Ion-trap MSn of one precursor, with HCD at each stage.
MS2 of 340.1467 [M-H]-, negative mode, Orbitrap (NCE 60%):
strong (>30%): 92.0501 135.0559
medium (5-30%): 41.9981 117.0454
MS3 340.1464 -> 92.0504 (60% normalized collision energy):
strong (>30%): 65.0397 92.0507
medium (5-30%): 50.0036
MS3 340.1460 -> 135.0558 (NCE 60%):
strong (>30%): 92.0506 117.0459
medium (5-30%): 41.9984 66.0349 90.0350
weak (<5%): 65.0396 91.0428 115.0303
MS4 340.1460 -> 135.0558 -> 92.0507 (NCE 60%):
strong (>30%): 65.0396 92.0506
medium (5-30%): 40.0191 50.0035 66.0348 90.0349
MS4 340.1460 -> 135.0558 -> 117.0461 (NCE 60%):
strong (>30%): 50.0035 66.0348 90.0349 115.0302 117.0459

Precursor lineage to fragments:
C19H19FN3O2- -(C13H13FN2O2)-> C6H6N-
C19H19FN3O2- -(C12H12FNO)-> C7H7N2O- -(CHNO)-> C6H6N-
C19H19FN3O2- -(C12H12FNO)-> C7H7N2O- -(H2O)-> C7H5N2-
Q: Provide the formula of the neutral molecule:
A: C19H20FN3O2
Q: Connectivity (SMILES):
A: NC(=O)c1ccc(NC(=O)N2CCCC2Cc2ccc(F)cc2)cc1
